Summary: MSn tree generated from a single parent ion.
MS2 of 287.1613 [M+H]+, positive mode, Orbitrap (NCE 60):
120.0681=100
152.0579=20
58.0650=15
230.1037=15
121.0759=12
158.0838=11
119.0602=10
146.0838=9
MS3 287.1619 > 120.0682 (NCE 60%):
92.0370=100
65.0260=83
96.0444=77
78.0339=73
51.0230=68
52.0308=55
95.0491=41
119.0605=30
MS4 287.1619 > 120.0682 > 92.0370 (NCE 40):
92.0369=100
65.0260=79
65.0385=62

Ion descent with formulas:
C14H19N6O+ -(C7H11N4O)-> C7H8N2+ -(C2H4)-> C5H4N2+
Formula	C14H18N6O
Smiles	CN1CCN(c2cc(C(=O)Nc3cn[nH]c3)ccn2)CC1
